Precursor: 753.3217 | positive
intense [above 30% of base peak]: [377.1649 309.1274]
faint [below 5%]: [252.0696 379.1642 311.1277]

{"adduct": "[2M+H]+", "formula": "C18H24N4O3S", "instrument": "Bruker timsTOF Pro 2", "collision_energy": "20/40/60 eV combined", "ccs": "255.8"}
